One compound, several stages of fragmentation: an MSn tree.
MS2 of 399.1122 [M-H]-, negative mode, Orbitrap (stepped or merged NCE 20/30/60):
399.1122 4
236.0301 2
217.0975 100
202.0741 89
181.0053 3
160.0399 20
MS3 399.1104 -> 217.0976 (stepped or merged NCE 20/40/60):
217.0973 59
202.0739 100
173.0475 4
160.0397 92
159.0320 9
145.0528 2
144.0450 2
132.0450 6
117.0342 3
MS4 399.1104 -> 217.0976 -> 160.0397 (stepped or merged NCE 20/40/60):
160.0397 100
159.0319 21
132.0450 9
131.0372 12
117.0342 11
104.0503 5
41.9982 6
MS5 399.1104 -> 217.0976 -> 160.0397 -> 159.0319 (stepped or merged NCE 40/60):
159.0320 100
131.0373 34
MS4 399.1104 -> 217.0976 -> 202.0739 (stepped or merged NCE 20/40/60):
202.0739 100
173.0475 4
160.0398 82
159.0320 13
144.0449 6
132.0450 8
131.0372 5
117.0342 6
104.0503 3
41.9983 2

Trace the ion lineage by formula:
C21H20ClN2O4- -(C9H7ClO2)-> C12H13N2O2- -(C3H7N)-> C9H6NO2- -(H)-> C9H5NO2-
C21H20ClN2O4- -(C9H7ClO2)-> C12H13N2O2- -(CH3)-> C11H10N2O2-
formula: C21H21ClN2O4
smiles: COc1ccc2c(c1)C1(CCN(C(=O)Cc3ccc(OC)c(Cl)c3)C1)C(=O)N2
name: 1'-[2-(3-CHLORO-4-METHOXYPHENYL)ACETYL]-5-METHOXY-1,2-DIHYDROSPIRO[INDOLE-3,3'-PYRROLIDIN]-2-ONE
